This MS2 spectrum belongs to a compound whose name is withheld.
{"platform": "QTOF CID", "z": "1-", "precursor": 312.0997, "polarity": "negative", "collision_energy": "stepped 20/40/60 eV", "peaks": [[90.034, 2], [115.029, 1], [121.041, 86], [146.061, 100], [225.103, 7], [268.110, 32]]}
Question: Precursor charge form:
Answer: [M-H]-
Question: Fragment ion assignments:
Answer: 268.110 C15H14N3O2-; 225.103 C14H13N2O-; 146.061 C9H8NO-; 121.041 C6H5N2O-
Question: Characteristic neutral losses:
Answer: CO2 (carbon dioxide) to 268.110
Question: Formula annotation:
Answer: C16H15N3O4
Question: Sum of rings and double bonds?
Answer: 11
Question: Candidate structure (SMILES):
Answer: NC(=O)C(Cc1ccccc1)NC(=O)c1cccc(C(=O)O)n1
